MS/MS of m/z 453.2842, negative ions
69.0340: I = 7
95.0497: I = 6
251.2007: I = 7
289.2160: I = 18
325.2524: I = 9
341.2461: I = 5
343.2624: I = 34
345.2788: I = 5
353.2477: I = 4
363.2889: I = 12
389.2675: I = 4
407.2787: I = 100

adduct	[M+HCOO]-
formula	C24H40O5
np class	Terpenoids > Steroids > Cholane steroids
smiles	C12CC(O)CCC1(C)C1CC(O)C3(C)C(C(C)CCC(=O)O)CCC3C1C(O)C2
reported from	Homo sapiens, Caenorhabditis elegans
instrument	Orbitrap ID-X
collision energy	NCE 60%
